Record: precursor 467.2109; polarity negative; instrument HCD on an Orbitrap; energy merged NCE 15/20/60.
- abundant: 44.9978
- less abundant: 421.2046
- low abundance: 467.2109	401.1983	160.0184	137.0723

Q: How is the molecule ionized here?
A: [M+HCOO]-
Q: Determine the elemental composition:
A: C24H27FN4O2
Q: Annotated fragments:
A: 421.2046 C24H26FN4O2-, 401.1983 C24H25N4O2-
Q: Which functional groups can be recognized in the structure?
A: amide; alcohol; tertiary amine; benzene ring; pyrrolidine; pyrazole
Q: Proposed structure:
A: O=C(CN1CCC(F)(CO)C1)NCc1cn(Cc2ccccc2)nc1-c1ccccc1
